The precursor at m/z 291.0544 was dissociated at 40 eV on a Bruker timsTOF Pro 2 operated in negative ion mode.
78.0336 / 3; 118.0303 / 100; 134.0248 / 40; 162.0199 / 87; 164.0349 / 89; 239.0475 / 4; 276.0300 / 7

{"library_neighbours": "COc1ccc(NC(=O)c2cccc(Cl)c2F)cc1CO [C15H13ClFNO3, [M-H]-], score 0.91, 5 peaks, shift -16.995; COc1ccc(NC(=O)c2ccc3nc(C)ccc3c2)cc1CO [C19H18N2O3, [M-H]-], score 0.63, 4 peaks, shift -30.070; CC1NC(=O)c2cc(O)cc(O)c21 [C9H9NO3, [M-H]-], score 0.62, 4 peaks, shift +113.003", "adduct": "[M-H]-", "formula": "C14H13ClN2O3", "groups": "amide; alcohol; methoxy; benzene ring; pyridine; aryl chloride", "smiles": "COc1ccc(NC(=O)c2ccncc2Cl)cc1CO"}
